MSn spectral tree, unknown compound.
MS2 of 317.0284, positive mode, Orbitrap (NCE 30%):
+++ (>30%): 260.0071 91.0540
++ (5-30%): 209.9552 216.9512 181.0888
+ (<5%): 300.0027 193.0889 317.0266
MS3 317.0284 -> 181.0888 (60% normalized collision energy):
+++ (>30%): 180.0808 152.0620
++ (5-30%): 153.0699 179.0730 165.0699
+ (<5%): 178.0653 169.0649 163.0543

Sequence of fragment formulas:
C15H14BrN2O+ -(C2H3BrNO)-> C13H11N+
- Fragmented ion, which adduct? [M+H]+
- Based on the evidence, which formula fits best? C15H13BrN2O
- Class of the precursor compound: Amino acids, peptides, and analogues
- Structure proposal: O=C1CNC(c2ccccc2)c2cc(Br)ccc2N1
